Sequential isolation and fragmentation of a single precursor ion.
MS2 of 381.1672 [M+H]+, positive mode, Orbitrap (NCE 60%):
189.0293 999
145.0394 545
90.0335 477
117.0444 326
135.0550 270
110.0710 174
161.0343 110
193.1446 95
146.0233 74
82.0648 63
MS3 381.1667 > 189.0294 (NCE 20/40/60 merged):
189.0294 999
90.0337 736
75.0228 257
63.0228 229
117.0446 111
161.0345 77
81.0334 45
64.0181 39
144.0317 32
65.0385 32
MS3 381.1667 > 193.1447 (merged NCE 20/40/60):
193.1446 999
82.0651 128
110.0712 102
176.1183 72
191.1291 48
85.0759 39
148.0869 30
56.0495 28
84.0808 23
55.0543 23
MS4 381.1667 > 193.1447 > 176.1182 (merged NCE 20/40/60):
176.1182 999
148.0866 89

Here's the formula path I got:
C19H21N6O3+ -(C10H16N4)-> C9H5N2O3+
C19H21N6O3+ -(C9H4N2O3)-> C10H17N4+ -(H3N)-> C10H14N3+
FORMULA	C19H20N6O3
SMILES	c1(-c2noc(=O)[nH]2)cccc(C(=O)N2CCC(c3nnc4n3CCC4)CC2)c1
